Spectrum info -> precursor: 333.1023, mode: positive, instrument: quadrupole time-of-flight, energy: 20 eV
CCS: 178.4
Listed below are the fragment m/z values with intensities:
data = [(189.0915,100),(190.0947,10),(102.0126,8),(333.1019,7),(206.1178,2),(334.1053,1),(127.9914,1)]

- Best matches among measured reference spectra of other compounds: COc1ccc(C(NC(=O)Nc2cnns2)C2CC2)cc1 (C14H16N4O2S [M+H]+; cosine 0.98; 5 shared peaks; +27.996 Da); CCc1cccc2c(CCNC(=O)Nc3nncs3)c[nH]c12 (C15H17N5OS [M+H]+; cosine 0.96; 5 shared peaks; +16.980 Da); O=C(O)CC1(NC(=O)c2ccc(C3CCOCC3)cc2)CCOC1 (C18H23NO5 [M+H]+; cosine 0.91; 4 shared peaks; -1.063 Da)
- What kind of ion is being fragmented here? [M+H]+
- Which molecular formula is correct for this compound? C15H16N4O3S
- What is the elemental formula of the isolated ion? C15H17N4O3S+
- double_bond_equivalents: 10
- In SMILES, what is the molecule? O=C(Nc1cnns1)NC(c1ccc2c(c1)OCCO2)C1CC1
